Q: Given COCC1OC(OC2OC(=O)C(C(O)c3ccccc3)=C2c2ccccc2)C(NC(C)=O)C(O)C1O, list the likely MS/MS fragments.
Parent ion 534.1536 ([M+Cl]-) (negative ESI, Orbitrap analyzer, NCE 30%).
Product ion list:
large, > 30 % at m/z 100.0400, 263.0699.
medium, 5–30 % at m/z 191.0858.
small, ≤ 5 % at m/z 59.0134, 235.0748, 280.0723.
